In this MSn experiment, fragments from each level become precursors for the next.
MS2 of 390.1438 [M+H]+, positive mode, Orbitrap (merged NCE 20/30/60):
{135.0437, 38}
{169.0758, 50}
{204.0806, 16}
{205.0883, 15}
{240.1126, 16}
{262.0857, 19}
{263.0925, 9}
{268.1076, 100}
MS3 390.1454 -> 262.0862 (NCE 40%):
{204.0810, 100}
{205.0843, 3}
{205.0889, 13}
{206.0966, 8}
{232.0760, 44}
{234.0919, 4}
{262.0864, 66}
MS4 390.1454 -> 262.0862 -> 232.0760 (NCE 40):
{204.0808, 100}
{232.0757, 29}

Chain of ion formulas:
C22H20N3O4+ -(C5H8N2O2)-> C17H12NO2+ -(CH2O)-> C16H10NO+
Empirical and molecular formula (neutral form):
C22H19N3O4
Class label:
Pyridoindoles
Structure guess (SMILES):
c1cc2c(cc1C1c3[nH]c4ccccc4c3CC3C(=O)N(C)CC(=O)N31)OCO2
Best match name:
Tadalafil
